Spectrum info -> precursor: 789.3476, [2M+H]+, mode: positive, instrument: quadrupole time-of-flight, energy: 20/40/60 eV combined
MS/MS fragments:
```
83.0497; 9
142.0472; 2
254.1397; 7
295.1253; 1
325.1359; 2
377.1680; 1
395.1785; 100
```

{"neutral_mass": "394.1704", "formula": "C20H24F2N2O4", "fragments": "83.0497 C5H7O+", "rdbe": "9", "smiles": "CCC1CN(C(=O)C2CC(=O)N(c3cc(F)cc(F)c3)C2)CC2(CCOC2)O1"}
